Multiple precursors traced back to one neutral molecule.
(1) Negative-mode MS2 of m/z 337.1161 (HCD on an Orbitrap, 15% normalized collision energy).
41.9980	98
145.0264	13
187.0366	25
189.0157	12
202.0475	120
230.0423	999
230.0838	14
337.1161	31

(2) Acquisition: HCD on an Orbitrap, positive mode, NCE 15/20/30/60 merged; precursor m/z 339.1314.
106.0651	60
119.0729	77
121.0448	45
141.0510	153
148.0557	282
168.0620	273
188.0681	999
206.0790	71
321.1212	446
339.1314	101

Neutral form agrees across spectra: 338.1234 from 337.1161 as [M-H]-; 338.1241 from 339.1314 as [M+H]+.
FORMULA	C17H17F3N2O2
FRAGMENTS	from the [M+H]+ precursor, 321.1212 C17H16F3N2O+; 188.0681 C9H9F3N+; 168.0620 C9H8F2N+; 141.0510 C8H7F2+; 119.0729 C8H9N+
SMILES	Cc1ccc(NC(=O)NCC(O)c2ccc(C(F)(F)F)cc2)cc1
